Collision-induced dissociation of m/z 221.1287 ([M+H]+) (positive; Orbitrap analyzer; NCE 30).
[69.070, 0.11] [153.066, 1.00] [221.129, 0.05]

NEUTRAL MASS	220.1212
FORMULA	C12H16N2O2
FRAGMENTS	153.066 C7H9N2O2+, 69.070 C5H9+
SMILES	CN(c1cc(C(=O)O)ccn1)C1CCCC1
